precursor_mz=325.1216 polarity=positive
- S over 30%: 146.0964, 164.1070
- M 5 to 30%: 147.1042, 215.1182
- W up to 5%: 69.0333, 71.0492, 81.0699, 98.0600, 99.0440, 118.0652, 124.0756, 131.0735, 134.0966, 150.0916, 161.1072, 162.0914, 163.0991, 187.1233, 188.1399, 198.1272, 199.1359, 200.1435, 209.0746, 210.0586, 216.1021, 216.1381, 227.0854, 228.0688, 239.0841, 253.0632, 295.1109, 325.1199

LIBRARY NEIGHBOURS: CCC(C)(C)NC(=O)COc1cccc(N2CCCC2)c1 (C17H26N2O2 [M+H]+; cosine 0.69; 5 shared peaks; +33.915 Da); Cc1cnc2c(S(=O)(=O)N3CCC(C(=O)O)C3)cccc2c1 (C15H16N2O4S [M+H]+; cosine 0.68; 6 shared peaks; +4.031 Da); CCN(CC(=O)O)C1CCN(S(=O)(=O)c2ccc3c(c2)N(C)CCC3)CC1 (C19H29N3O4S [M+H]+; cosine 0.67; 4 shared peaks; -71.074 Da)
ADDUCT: [M+H]+
CANDIDATE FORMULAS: C15H20N2O4S (-0.2 ppm), C9H19F3N2O7 (-0.3 ppm), C14H18FN4O2P (-2.5 ppm), C9H21N6O3PS (+3.0 ppm), C16H21FN2S2 (+4.0 ppm); 27 CHNOPSFCl formulas within 5 ppm
FORMULA: C15H20N2O4S
FRAGMENTS: 253.0632 C11H13N2O3S+, 228.0688 C10H14NO3S+, 227.0854 C10H15N2O2S+, 210.0586 C10H12NO2S+, 147.1042 C10H13N+, 146.0964 C10H12N+
SMILES: CN1CCCc2ccc(S(=O)(=O)NC(=O)C3(C)COC3)cc21
INSTRUMENT: Orbitrap ID-X
COLLISION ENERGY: 30% (normalized)
